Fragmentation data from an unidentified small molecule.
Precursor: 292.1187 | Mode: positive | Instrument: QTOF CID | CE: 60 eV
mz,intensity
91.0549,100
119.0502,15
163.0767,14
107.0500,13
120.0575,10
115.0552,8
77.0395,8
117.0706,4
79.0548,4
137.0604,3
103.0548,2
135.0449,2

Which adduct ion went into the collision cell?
[M+H]+
Best-fit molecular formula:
C15H17NO5
Proper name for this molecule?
2-{[2-(2,3-dihydro-1,4-benzodioxin-6-yl)ethyl]carbamoyl}cyclopropane-1-carboxylic acid
Annotated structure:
O=C(O)C1CC1C(=O)NCCc1ccc2c(c1)OCCO2
